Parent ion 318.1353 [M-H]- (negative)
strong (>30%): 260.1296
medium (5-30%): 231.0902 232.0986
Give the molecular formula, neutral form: C17H21NO5
Identify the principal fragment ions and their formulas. 260.1296 C15H18NO3-, 232.0986 C13H14NO3-, 231.0902 C13H13NO3-
Structure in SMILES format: CCOc1cc(C(=O)NC2CC=CCC2)ccc1OCC(=O)O
Name: 2-{4-[(cyclohex-3-en-1-yl)carbamoyl]-2-ethoxyphenoxy}acetic acid
Instrument: Bruker timsTOF Pro 2
Which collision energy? 20 eV
Collision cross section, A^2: 190.4
